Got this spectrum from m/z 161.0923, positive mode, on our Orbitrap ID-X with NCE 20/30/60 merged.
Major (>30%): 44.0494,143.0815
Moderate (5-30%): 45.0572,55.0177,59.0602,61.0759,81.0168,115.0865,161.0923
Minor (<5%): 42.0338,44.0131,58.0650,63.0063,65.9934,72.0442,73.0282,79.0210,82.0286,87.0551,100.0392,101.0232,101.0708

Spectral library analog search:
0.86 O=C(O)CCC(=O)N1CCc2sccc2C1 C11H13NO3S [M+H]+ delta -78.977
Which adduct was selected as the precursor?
[M+H]+
Possible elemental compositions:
C6H12N2O3 (+1.4 ppm)
What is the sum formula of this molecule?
C6H12N2O3
Key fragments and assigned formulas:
143.0815 C6H11N2O2+, 115.0865 C5H11N2O+, 101.0232 C4H5O3+, 61.0759 C2H9N2+, 59.0602 C2H7N2+, 55.0177 C3H3O+, 45.0572 C2H7N+, 44.0494 C2H6N+
Compound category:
Fatty acids and conjugates
Structure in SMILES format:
CN(C)NC(=O)CCC(=O)O
Identity:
Daminozide
